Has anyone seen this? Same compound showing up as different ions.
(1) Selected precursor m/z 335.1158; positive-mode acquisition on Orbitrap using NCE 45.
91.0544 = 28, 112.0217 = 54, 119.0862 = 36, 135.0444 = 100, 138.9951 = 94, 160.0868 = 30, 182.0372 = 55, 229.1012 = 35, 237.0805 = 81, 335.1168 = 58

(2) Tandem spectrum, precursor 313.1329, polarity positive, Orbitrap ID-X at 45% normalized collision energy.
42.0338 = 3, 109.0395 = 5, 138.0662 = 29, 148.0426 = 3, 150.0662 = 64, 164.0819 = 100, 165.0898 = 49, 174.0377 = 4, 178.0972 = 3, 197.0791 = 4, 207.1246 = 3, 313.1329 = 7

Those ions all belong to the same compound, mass 312.1266 from 335.1158 as [M+Na]+; 312.1256 from 313.1329 as [M+H]+.
1. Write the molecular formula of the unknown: C13H20N4O3S
2. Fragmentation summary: from the [M+Na]+ precursor, 229.1012 C10H17N2O2S+; 135.0444 C8H7O2+; 112.0217 C5H6NS+
3. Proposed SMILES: Cc1nnc(CN2CCOC(C(=O)N3CCSCC3)C2)o1
